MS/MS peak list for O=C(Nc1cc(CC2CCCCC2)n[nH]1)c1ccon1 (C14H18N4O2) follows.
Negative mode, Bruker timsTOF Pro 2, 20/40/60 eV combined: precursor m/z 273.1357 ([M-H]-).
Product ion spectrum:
68.015 (100, C3H2NO-), 204.113 (31, C11H14N3O-), 273.136 (17, C14H17N4O2-), 121.027 (6), 230.133 (4), 172.112 (3)
CCS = 172.6
